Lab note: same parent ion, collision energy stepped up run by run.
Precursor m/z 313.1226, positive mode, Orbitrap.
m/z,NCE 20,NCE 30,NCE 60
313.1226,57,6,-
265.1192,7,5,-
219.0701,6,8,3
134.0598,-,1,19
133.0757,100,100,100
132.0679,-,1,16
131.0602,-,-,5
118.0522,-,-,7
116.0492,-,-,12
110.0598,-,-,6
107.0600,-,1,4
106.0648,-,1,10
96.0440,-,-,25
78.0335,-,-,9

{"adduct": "[M+H]+", "fragments": "133.0757 C8H9N2+; 132.0679 C8H8N2+; 116.0492 C8H6N+; 106.0648 C7H8N+", "formula": "C15H16N6S", "smiles": "CSc1ncc(C#N)c(N(C)C2CN(c3ccccn3)C2)n1"}
